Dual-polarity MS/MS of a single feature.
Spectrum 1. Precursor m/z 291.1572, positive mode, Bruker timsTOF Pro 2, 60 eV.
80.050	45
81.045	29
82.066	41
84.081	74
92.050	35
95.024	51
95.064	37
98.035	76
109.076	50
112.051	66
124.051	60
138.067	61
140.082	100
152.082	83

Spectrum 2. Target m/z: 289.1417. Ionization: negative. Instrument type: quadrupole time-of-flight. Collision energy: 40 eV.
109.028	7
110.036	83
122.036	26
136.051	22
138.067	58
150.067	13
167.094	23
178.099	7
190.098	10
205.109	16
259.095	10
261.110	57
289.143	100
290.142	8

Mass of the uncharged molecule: 290.1499 from 291.1572 as [M+H]+; 290.1490 from 289.1417 as [M-H]-.
Write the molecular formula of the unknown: C13H18N6O2. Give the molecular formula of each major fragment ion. from the [M+H]+ precursor, 152.082 C7H10N3O+; 140.082 C6H10N3O+; 112.051 C4H6N3O+; 98.035 C3H4N3O+; 84.081 C5H10N+. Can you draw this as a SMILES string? CCOc1cc(N2CCCC(c3nc(=O)[nH][nH]3)C2)ncn1.
